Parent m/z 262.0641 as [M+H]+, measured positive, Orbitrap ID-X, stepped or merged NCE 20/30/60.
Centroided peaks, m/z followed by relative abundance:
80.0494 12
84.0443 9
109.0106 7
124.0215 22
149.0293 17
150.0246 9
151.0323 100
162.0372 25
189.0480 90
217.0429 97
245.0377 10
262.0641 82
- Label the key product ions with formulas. 217.0429 C11H9N2OS+, 189.0480 C10H9N2S+, 151.0323 C7H7N2S+
- Propose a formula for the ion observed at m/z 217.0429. C11H9N2OS+
- Neutral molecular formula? C12H11N3O2S
- What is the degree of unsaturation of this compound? 9
- Which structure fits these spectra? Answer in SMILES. O=C1CCC(Nc2nc3ccccc3s2)C(=O)N1
